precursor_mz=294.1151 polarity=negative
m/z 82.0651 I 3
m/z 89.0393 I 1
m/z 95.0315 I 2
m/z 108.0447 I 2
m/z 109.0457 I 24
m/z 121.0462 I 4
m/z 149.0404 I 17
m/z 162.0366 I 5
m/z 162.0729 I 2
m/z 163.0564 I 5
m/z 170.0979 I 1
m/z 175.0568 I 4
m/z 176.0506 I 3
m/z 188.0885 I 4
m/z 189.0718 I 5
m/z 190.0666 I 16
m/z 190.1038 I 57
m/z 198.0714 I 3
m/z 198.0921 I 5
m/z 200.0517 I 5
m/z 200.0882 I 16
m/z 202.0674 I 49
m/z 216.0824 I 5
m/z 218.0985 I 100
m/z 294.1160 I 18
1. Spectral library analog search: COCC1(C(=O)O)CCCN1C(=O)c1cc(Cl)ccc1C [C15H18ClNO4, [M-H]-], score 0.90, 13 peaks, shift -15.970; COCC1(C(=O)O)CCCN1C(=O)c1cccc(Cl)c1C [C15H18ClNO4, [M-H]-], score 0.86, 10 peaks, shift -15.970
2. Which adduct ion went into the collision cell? [M-H]-
3. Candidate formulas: C15H18FNO4 (+1.3 ppm), C13H20F3NOS (+2.1 ppm), C16H14FN5 (-3.2 ppm), C13H26ClNS2 (+9.7 ppm); 27 CHNOPSFCl formulas within 10 ppm
4. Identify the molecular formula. C15H18FNO4
5. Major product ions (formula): 218.0985 C13H13FNO-; 202.0674 C12H9FNO-; 190.1038 C12H13FN-; 149.0404 C9H6FO-; 109.0457 C7H6F-
6. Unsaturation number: 7
7. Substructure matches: carboxylic acid, amide, methoxy, benzene ring, pyrrolidine, aryl fluoride
8. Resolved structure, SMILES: C1(COC)(C(=O)O)CCCN1C(=O)c1cc(F)ccc1C
9. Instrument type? Bruker timsTOF Pro 2
10. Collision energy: 20/40/60 eV combined
11. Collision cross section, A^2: 164.0
